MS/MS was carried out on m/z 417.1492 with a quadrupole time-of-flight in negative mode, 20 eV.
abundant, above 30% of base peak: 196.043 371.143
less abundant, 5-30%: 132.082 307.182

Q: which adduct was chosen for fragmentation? [M+HCOO]-. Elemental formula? C20H24N2O3S. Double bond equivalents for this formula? 10. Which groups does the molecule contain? sulfone; urea; benzene ring. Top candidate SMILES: Cc1cccc(C(C)NC(=O)N2CCS(=O)(=O)c3ccccc3C2)c1C. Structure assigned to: N-[1-(2,3-dimethylphenyl)ethyl]-1,1-dioxo-2,3,4,5-tetrahydro-1lambda6,4-benzothiazepine-4-carboxamide.
